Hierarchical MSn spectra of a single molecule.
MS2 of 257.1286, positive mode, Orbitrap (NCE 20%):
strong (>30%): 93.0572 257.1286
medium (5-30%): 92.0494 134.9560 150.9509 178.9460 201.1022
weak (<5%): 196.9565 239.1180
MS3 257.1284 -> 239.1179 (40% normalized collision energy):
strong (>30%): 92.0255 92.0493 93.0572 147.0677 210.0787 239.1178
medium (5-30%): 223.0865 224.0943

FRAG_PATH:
C15H17N2O2+ -(H2O)-> C15H15N2O+
adduct	[M+H]+
formula	C15H16N2O2
smiles	CCC(=O)Nc1cccc(OCc2cccnc2)c1
